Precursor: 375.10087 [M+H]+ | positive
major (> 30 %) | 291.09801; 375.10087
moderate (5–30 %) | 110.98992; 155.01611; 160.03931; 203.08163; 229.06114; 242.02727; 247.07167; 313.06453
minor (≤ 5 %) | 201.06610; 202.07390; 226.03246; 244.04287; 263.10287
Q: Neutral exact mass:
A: 374.0936
Q: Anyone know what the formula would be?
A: C18H18N2O5S
Q: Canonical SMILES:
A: O=C(C1=C(O)C(=O)N(CCOCCO)C1c1ccccn1)c1cccs1
Q: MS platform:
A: Orbitrap ID-X
Q: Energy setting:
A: NCE 20%
